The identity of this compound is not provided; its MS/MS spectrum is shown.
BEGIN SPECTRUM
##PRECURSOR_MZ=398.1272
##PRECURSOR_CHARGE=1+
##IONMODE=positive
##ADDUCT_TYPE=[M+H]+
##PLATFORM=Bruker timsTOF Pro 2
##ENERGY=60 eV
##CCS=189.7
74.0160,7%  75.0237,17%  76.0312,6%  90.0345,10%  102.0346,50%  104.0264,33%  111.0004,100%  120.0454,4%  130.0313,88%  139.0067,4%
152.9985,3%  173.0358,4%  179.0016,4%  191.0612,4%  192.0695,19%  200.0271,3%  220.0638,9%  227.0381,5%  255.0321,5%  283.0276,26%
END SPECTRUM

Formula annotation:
C21H20ClN3O3
Best-matching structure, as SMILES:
CC1(O)CCCN(C(=O)c2ccccc2-c2nc(-c3cccc(Cl)c3)no2)C1
